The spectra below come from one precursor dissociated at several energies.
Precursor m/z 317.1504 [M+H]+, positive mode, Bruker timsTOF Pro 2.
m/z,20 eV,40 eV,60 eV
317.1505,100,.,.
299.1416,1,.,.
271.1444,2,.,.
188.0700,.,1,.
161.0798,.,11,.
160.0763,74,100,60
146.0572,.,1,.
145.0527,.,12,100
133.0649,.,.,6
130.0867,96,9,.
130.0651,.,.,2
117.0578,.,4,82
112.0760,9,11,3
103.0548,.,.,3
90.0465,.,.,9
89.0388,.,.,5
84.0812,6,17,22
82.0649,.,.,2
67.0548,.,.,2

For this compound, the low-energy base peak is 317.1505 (C17H21N2O4+) and the high-energy base peak is 145.0527 (C9H7NO+).
1. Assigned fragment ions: 160.0763 C10H10NO+, 145.0527 C9H7NO+, 130.0867 C6H12NO2+, 117.0578 C8H7N+, 112.0760 C6H10NO+, 84.0812 C5H10N+
2. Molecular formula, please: C17H20N2O4
3. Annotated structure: COc1ccc2[nH]cc(CC(=O)N3CCC(C)(C(=O)O)C3)c2c1
